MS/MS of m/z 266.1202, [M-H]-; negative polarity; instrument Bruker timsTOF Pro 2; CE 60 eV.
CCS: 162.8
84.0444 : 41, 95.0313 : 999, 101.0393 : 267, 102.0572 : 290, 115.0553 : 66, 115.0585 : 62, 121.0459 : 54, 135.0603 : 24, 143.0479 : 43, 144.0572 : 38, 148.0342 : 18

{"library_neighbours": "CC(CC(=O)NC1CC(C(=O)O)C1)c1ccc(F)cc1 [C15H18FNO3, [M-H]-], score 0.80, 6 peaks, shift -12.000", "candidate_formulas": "C14H18FNO3 (+1.5 ppm), C11H23Cl2N3 (+2.1 ppm), C12H20F3NS (+2.3 ppm), C7H15F2N7O2 (+7.3 ppm), C12H15F2N5 (-7.8 ppm); 16 CHNOPSFCl formulas within 10 ppm", "formula": "C14H18FNO3", "fragments": "121.0459 C8H6F-, 115.0553 C9H7-, 102.0572 C4H8NO2-, 101.0393 C8H5-, 95.0313 C6H4F-", "groups": "carboxylic acid; amide; benzene ring; aryl fluoride", "smiles": "CC(CC(=O)NCCCC(=O)O)c1ccc(F)cc1"}
